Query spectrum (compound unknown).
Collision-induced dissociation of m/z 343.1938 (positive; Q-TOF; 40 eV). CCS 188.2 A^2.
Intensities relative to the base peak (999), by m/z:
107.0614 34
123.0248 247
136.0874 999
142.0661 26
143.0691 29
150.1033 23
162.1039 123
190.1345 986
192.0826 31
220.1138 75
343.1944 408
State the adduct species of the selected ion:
[M+H]+
Molecular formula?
C19H23FN4O
What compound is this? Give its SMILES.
Cc1cc(N2CCC(N(C)C(=O)c3cccc(F)c3)CC2)nc(C)n1
